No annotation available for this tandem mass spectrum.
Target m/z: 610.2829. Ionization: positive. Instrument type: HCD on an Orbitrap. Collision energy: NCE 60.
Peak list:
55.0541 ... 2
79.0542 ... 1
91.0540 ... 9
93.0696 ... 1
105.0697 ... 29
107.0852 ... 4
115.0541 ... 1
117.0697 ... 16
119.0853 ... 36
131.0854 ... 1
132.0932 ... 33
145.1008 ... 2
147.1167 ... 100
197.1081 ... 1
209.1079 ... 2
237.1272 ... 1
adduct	[M+H]+
precursor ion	C35H40N5O3S+
diagnostic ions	91.0540 = benzyl/tropylium
formula	C35H39N5O3S
rdbe	19
groups	aniline nitrogen; sulfonamide; benzene ring; pyridine
smiles	CCn1c(CCCc2ccc(-c3ccc(NS(=O)(=O)c4ccccc4)cn3)cc2)nn(Cc2ccc(C(C)(C)C)cc2)c1=O
